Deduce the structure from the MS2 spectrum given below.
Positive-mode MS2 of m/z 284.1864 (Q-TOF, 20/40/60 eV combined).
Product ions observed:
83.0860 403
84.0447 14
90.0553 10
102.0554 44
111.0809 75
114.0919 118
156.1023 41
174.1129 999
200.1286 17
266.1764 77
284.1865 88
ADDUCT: [M+H]+
FORMULA: C15H25NO4
GROUPS: carboxylic acid, amide
SMILES: O=C(O)CCN(C(=O)C1CCCCC1)C1CCOCC1
NAME: 3-[1-cyclohexyl-N-(oxan-4-yl)formamido]propanoic acid
